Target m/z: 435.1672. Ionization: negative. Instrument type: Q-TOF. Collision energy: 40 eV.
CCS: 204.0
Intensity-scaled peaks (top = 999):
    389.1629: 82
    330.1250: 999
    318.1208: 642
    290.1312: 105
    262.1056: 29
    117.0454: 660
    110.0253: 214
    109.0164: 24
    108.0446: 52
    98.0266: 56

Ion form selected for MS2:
[M+HCOO]-
What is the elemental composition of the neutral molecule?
C22H22N4O3
Any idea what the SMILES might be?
O=C(CC1CCC(=O)NC1=O)NCc1cccc(Cn2cnc3ccccc32)c1
Identified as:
N-({3-[(1H-1,3-benzodiazol-1-yl)methyl]phenyl}methyl)-2-(2,6-dioxopiperidin-3-yl)acetamide
